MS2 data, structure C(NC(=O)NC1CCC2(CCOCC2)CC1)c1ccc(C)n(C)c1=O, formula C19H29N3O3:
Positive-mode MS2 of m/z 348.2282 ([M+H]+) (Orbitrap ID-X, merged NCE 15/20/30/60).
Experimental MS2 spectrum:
high (> 30 %) | 136.076 [C8H10NO+],153.102 [C8H13N2O+]
mid (5–30 %) | 108.080 [C7H10N+],179.082 [C9H11N2O2+],348.227 [C19H30N3O3+]
low (≤ 5 %) | 170.154 [C10H20NO+]
